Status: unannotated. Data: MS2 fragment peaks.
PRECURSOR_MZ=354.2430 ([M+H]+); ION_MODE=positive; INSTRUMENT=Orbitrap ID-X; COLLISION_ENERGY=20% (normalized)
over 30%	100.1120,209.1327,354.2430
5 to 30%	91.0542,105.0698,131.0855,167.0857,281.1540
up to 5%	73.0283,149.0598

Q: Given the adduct [M+H]+, what is the neutral mass? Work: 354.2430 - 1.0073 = 353.2357 Da.
At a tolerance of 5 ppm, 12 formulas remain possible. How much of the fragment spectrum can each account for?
C14H33FN5O2P +0.4 ppm, 70%
C23H31NO2 +0.7 ppm, 100%
C16H31N7S -1.2 ppm, 48%
C13H29F2N7O2 +1.8 ppm, 70%
We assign C23H31NO2, which fits the MS/MS peaks best (+0.7 ppm; RDBE = 9).
Peak-by-peak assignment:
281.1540 C19H21O2+, loss of diethylamine (C4H11N)
209.1327 C16H17+, loss of C7H15NO2
167.0857 C13H11+, loss of C10H21NO2
131.0855 C10H11+, loss of C13H21NO2
100.1120 C6H14N+, loss of C17H18O2
To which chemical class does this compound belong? Benzene and substituted derivatives / Diphenylmethanes
This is proadifen (C23H31NO2): CCCC(C(=O)OCCN(CC)CC)(c1ccccc1)c1ccccc1
